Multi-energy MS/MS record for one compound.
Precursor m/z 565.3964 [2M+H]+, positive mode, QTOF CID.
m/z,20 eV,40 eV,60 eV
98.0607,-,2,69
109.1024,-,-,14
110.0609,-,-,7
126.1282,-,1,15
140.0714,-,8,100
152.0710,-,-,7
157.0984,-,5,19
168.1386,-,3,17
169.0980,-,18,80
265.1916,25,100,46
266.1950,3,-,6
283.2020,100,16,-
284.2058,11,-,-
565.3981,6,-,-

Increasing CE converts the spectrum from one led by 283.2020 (C15H27N2O3+) to one led by 140.0714 (C7H10NO2+).
Question: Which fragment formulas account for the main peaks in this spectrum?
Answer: 283.2020 C15H27N2O3+, 265.1916 C15H25N2O2+, 169.0980 C8H13N2O2+, 168.1386 C10H18NO+, 157.0984 C7H13N2O2+, 140.0714 C7H10NO2+, 126.1282 C8H16N+, 109.1024 C8H13+
Question: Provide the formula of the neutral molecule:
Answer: C15H26N2O3
Question: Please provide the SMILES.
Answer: CC1(C)CCCC1(O)CNC(=O)CC1CCCC(=O)N1
